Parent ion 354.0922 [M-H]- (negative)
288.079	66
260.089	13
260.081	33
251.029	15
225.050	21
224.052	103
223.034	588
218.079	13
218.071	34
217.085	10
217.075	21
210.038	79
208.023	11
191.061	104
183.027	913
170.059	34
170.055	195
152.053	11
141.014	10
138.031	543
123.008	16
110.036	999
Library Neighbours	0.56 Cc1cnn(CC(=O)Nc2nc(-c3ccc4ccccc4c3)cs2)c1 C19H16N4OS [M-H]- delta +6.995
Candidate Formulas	C18H17N3O3S (+1.2 ppm), C11H21ClF3NO6 (-4.1 ppm), C10H15F6N3O4 (+7.9 ppm), C13H21ClF2N3O2P (-9.4 ppm); 94 CHNOPSFCl formulas within 10 ppm
Formula	C18H17N3O3S
Smiles	COC(=O)N(C)CC(=O)Nc1nc(-c2ccc3ccccc3c2)cs1
Instrument	Bruker timsTOF Pro 2
Collision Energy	60 eV
Ccs	192.6
